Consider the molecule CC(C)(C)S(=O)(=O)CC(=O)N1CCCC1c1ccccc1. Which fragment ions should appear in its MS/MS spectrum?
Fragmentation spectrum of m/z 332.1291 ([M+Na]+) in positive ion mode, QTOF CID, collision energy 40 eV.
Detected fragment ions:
123.0219 [24] 149.0419 [31] 153.0702 [17] 154.1017 [18] 170.0928 [100](C10H13NNa+) 204.0861 [28] 219.1596 [23]
CCS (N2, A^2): 176.9
